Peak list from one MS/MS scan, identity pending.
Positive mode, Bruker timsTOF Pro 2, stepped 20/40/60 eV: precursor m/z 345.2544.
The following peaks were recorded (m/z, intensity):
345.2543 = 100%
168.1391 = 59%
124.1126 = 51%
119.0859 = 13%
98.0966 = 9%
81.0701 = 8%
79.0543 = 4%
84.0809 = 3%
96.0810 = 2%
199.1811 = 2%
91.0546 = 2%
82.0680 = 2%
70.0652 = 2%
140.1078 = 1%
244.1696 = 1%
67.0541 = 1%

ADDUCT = [M+H]+
FORMULA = C21H32N2O2
SMILES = Cc1ccc(C)c(CC(=O)N(C)C2CCN(C3CCOCC3)CC2)c1
